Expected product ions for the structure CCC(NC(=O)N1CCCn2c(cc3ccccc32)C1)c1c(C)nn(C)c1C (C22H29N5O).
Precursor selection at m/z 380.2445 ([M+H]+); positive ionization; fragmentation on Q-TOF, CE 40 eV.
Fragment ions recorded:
111.0923 <49>
123.0923 <6>
125.0717 <4>
144.0813 <33>
151.1235 <100>
153.1027 <9>
194.1294 <12>
213.1028 <15>
